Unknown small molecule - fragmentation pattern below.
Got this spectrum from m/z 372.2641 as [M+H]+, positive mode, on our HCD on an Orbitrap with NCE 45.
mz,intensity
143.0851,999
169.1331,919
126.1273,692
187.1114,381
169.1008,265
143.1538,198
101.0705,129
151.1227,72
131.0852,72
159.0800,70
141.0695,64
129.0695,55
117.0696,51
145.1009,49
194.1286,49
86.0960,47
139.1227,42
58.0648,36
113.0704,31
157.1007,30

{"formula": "C22H33N3O2", "smiles": "CC(CN1CCCCC1)NC(=O)NC1c2ccccc2CC12CCOCC2", "name": "3-{1,3-dihydrospiro[indene-2,4'-oxan]-3-yl}-1-[1-(piperidin-1-yl)propan-2-yl]urea"}
